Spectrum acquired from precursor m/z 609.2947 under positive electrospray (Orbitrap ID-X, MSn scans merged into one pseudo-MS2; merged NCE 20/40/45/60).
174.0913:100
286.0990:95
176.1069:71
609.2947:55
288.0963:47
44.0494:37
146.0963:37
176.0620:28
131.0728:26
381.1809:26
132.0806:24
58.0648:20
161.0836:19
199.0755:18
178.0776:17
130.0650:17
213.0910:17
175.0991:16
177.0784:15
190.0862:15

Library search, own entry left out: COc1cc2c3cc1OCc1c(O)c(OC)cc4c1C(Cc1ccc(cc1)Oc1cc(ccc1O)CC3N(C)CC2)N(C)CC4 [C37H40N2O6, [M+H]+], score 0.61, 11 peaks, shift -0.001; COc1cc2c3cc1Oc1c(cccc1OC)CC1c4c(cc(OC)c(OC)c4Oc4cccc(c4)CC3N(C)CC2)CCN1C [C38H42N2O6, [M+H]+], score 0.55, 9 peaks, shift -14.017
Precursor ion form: [M+H]+
Neutral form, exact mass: 608.2886
Neutral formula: C37H40N2O6
Precursor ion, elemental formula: C37H41N2O6+
Identify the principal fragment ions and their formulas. 58.0648 C3H8N+, 44.0494 C2H6N+
Canonical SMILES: COc1cc2c3cc1Oc1c(OC)c(OC)cc4c1C(Cc1ccc(O)c(c1)Oc1ccc(cc1)CC3N(C)CC2)N(C)CC4
Best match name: Berbamine
